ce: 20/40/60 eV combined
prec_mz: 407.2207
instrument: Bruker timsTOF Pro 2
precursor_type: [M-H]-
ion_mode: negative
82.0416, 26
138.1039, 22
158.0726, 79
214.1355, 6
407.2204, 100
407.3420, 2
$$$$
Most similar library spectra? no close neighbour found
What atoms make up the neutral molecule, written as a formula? C22H28N6O2
Which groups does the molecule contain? amide, benzene ring, pyrazole
Deduced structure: c1ccccc1-c1cc(NC(=O)C(=O)Nc2ccnn2CC(C)C)n(C(C)(C)C)n1
